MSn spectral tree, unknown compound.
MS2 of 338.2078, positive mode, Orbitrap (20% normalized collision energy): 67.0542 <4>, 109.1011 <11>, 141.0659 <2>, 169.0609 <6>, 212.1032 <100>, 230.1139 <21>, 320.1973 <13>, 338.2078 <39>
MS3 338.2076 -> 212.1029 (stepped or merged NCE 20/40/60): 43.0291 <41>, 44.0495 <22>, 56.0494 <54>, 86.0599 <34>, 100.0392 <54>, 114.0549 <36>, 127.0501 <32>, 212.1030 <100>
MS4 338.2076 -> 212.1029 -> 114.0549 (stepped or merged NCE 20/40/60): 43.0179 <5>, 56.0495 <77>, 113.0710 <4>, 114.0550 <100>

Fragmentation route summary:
C17H28N3O4+ -(C8H14O)-> C9H14N3O3+ -(C4H6N2O)-> C5H8NO2+
- What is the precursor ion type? [M+H]+
- Which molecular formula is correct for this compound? C17H27N3O4
- Report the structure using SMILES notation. CCc1noc(COCC(=O)N2CCOC3(CCCCCC3)C2)n1
